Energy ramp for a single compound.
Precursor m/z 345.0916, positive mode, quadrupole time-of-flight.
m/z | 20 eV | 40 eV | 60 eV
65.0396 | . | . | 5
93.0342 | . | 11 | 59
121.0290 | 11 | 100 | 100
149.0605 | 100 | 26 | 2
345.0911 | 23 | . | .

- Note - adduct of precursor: [M+H]+
- Fragmentation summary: 93.0342 C6H5O+
- Which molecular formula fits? C17H16N2O4S
- Annotated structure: CCOc1ccc(-c2nc(-c3ccc(S(C)(=O)=O)cc3)no2)cc1
- Compound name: 5-(4-ethoxyphenyl)-3-(4-methanesulfonylphenyl)-1,2,4-oxadiazole
